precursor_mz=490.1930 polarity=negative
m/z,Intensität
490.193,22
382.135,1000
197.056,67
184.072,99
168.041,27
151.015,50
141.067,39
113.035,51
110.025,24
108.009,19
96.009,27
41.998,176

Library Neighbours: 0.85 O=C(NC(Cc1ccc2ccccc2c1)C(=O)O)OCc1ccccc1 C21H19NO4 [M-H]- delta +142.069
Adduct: [M-H]-
Formula: C22H29N5O8
Fragments: 382.135 C15H20N5O7-, 184.072 C7H10N3O3-, 41.998 CNO-
Diagnostic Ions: 41.998 = cyanate
Smiles: C(C)OC(=O)C=CC(=O)N(CC(N)=O)NC(=O)C(C)NC(=O)C(C)NC(=O)OCc1ccccc1
Instrument: Orbitrap ID-X, MSn scans merged into one pseudo-MS2
Collision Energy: merged NCE 15/20/40/60
